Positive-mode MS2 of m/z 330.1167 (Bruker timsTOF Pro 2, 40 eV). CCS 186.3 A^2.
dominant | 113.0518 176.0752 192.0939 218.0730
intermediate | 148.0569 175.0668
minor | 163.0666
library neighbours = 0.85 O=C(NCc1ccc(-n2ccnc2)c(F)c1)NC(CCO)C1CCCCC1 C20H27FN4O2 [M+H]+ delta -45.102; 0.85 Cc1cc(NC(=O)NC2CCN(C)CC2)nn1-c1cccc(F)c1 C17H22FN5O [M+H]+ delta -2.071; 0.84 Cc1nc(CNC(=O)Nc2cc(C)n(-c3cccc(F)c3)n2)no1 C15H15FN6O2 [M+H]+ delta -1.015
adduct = [M+H]+
candidate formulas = C15H20FNO4S (-0.9 ppm), C10H21ClFN5O2S (+1.7 ppm), C16H13F2N5O (+1.8 ppm); 56 CHNOPSFCl formulas within 10 ppm
formula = C16H13F2N5O
smiles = O=C(NCc1ccc(-n2ccnc2)c(F)c1)Nc1ccncc1F
